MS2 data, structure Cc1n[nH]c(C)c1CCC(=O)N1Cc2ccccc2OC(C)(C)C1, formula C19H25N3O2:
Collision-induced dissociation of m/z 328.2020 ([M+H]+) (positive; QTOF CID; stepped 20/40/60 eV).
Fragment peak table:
Tall (over 30%) at m/z 328.2028, 222.1607, 109.0766.
Medium (5 to 30%) at m/z 151.0873, 178.1232, 107.0500.
